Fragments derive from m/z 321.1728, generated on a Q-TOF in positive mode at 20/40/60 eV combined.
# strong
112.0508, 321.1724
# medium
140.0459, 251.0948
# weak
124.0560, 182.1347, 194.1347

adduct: [M+H]+
neutral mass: 320.1649
precursor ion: C16H22FN4O2+
fragments: 251.0948 C11H12FN4O2+, 140.0459 C5H6N3O2+, 112.0508 C4H6N3O+
formula: C16H21FN4O2
rdbe: 8
groups: amide; benzene ring; aryl fluoride
smiles: Cn1cnn(CC(=O)N(CC(C)(C)C)c2ccc(F)cc2)c1=O
